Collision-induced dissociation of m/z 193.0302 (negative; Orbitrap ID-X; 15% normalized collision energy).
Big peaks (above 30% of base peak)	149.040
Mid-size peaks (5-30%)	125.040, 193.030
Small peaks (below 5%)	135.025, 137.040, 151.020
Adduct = [M-H]-
Formula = C10H7FO3
Groups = carboxylic acid, benzene ring, furan, aryl fluoride
Smiles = O=C(O)Cc1coc2cc(F)ccc12
